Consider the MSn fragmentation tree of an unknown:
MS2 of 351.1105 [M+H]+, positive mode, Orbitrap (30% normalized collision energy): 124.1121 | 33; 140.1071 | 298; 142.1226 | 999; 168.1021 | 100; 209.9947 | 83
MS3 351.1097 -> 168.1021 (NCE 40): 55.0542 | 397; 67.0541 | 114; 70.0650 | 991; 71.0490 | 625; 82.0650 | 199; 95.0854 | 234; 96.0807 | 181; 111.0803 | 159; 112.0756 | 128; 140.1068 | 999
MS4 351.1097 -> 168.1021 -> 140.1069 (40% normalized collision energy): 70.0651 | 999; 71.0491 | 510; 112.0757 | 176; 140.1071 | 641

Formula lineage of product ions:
C13H18F3N4O2S+ -(C4H4F3N3S)-> C9H14NO2+ -(CO)-> C8H14NO+
Give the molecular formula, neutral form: C13H17F3N4O2S. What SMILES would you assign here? O=C(Nc1nnc(CC(F)(F)F)s1)N1CCCC1C1CCCO1.
